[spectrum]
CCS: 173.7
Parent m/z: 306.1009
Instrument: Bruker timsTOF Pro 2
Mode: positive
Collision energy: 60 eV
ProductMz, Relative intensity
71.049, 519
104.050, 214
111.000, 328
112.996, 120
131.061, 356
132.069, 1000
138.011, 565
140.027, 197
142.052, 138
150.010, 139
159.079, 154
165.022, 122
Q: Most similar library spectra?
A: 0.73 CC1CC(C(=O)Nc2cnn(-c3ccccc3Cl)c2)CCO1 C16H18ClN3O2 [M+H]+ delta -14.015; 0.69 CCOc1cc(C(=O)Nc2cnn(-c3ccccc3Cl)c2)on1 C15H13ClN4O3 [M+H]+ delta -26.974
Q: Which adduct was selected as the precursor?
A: [M+H]+
Q: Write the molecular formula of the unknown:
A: C15H16ClN3O2
Q: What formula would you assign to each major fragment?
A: 142.052 C9H6N2+, 111.000 C6H4Cl+, 71.049 C4H7O+
Q: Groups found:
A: amide; benzene ring; pyrazole; aryl chloride
Q: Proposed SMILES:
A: O=C(CC1CCCO1)Nc1cnn(-c2ccccc2Cl)c1
